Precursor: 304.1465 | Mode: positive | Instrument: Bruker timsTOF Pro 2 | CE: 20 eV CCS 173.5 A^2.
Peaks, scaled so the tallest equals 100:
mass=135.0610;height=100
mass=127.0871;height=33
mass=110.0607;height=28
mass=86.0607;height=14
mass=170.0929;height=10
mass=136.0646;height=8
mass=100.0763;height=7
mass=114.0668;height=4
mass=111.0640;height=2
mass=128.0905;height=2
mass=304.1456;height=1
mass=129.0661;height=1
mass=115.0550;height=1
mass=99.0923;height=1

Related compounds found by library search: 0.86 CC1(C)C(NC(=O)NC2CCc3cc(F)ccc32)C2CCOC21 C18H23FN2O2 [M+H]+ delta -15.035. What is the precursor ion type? [M+H]+. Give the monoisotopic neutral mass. 303.1383. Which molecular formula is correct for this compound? C16H18FN3O2. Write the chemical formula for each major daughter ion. 135.0610 C9H8F+, 127.0871 C6H11N2O+, 86.0607 C4H8NO+. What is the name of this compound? 3-(5-ethyl-3-methyl-1,2-oxazol-4-yl)-1-(5-fluoro-2,3-dihydro-1H-inden-1-yl)urea. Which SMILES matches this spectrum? c1(C)noc(CC)c1NC(=O)NC1CCc2cc(F)ccc21.
